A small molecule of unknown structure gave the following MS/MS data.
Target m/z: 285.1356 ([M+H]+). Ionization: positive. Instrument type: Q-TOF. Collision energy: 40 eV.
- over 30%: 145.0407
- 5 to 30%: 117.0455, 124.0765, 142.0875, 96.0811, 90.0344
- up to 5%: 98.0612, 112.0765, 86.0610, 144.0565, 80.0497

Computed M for [M+H]+: 285.1356 - 1.0073 = 284.1283
A 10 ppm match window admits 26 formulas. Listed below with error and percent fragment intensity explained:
C12H17FN4O3 -0.5 ppm, 100%
C8H16N10S +1.1 ppm, 96%
C13H21N2O3P -2.3 ppm, 100%
C15H16N4O2 +3.5 ppm, 100%
Tied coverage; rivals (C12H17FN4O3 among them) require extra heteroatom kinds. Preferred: C15H16N4O2, +3.5 ppm, RDBE 10.
Major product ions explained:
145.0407 C8H5N2O+, loss of C7H12N2O
124.0765 C7H10NO+, loss of C8H7N3O
117.0455 C7H5N2+, loss of C8H12N2O2
98.0612 C5H8NO+, loss of C10H9N3O
96.0811 C6H10N+, loss of C9H7N3O2
90.0344 C6H4N+, loss of C9H13N3O2
Matched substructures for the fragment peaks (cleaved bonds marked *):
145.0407 *C(=O)c1cccc2cn[nH]c12
124.0765 *CC(C*)N1CCCC1=O
117.0455 *c1cccc2cn[nH]c12
98.0612 *C(*)N1CCCC1=O
Compound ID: 1-[1-(1H-indazole-7-carbonyl)azetidin-3-yl]pyrrolidin-2-one; molecular formula C15H16N4O2; SMILES C1(N2CCCC2=O)CN(C(=O)c2cccc3cn[nH]c23)C1
